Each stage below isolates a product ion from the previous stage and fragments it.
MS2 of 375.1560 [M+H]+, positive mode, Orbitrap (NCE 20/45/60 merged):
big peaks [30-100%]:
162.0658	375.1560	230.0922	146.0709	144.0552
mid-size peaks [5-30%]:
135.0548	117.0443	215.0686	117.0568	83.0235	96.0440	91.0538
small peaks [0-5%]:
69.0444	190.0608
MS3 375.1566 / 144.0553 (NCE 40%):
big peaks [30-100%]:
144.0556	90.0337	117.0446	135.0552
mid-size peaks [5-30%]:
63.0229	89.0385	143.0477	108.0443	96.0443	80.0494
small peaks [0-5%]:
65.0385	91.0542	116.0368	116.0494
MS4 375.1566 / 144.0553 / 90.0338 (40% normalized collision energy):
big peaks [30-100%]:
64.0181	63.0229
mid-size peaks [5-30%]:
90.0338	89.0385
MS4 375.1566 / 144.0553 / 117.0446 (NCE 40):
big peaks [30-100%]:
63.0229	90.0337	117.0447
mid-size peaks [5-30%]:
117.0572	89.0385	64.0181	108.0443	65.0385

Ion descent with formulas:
C20H19N6O2+, minus C12H13N3O2 gives C8H6N3+, minus C2H2N2 gives C6H4N+
C20H19N6O2+, minus C12H13N3O2 gives C8H6N3+, minus CHN gives C7H5N2+
- Deduce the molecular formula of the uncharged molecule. C20H18N6O2
- Top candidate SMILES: COc1cccc(-c2cc(NC(=O)c3cccc(-n4cccn4)n3)n(C)n2)c1
